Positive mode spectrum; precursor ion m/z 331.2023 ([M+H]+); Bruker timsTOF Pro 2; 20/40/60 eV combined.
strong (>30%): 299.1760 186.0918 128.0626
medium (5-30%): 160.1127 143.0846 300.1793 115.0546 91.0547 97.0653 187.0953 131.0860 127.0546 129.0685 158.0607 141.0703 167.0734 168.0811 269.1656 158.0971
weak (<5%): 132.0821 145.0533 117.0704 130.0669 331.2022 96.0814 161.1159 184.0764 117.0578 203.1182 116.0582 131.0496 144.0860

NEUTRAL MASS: 330.1943
FORMULA: C19H26N2O3
PRECURSOR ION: C19H27N2O3+
SMILES: COC1(CNC(=O)N2CCC=C(c3ccccc3)C2)CCOCC1
NAME: N-[(4-methoxyoxan-4-yl)methyl]-5-phenyl-1,2,3,6-tetrahydropyridine-1-carboxamide
